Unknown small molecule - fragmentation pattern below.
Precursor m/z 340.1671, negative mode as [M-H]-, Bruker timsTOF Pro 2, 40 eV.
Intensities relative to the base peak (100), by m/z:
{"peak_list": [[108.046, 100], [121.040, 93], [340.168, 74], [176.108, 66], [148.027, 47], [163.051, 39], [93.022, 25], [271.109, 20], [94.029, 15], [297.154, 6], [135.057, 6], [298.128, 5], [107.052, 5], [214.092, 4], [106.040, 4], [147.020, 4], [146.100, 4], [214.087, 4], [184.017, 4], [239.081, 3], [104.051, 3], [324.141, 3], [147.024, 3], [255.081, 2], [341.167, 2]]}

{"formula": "C19H23N3O3", "smiles": "c1cc(C(=O)NCc2ccnc(OC)c2)cc(N2CCOCC2)c1C", "name": "N-[(2-methoxypyridin-4-yl)methyl]-4-methyl-3-(morpholin-4-yl)benzamide"}
